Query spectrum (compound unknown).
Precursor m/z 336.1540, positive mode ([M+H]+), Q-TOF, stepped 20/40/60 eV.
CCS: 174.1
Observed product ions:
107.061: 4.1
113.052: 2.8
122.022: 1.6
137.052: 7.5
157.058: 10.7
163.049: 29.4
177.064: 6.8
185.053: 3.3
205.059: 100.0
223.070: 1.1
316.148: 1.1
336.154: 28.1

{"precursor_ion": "C14H21F3N3O3+", "fragments": "205.059 C8H8F3N2O+, 177.064 C7H8F3N2+, 163.049 C6H6F3N2+", "formula": "C14H20F3N3O3", "groups": "carboxylic acid; amide; imidazole; trifluoromethyl", "smiles": "CC(C)CC(NC(=O)CC(c1nccn1C)C(F)(F)F)C(=O)O", "name": "(2S)-4-methyl-2-[4,4,4-trifluoro-3-(1-methyl-1H-imidazol-2-yl)butanamido]pentanoic acid"}
